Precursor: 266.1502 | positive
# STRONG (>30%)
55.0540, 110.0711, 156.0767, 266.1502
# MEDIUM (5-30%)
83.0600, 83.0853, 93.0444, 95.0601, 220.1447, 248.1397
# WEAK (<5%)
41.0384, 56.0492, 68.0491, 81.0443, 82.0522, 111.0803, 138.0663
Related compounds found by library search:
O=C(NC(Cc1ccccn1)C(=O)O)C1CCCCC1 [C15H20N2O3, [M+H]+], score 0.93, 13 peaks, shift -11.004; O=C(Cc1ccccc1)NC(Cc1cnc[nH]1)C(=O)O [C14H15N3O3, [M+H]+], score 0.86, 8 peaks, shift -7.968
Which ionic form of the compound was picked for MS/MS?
[M+H]+
Exact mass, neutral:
265.1426
Possible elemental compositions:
C13H19N3O3 (+1.1 ppm), C11H21F2N3S (+1.9 ppm), C10H20FN3O4 (-3.2 ppm), C8H20ClN7O (+4.3 ppm), C7H20N7O2P (+5.0 ppm)
What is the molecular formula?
C13H19N3O3
Peak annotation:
156.0767 C6H10N3O2+; 110.0711 C5H8N3+; 55.0540 C4H7+
What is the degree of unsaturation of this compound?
6
Structure, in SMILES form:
CC1(C)CC(C(=O)NC(Cc2cnc[nH]2)C(=O)O)C1
Which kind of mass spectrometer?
Orbitrap ID-X
CE:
NCE 20/30/60 merged
